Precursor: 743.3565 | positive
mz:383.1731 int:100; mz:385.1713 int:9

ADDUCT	[2M+Na]+
NEUTRAL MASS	360.1831
FORMULA	C15H28N4O4S
INSTRUMENT	Bruker timsTOF Pro 2
COLLISION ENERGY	20 eV
CCS	266.1
